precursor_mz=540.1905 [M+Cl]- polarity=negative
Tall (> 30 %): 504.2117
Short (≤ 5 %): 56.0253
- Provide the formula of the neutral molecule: C28H31N3O6
- Precursor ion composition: C28H31ClN3O6-
- Fragment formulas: 504.2117 C28H30N3O6-
- Which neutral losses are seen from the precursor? ClH (hydrogen chloride) to 504.2117
- What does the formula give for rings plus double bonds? 15
- What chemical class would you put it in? Piperidines / Benzylpiperidines
- Enter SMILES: COC(=O)C1=C(C)NC(C)=C(C(=O)OC2CCCN(Cc3ccccc3)C2)C1c1cccc([N+](=O)[O-])c1
- Name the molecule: Benidipine
- Instrument: Orbitrap ID-X
- CE: NCE 15
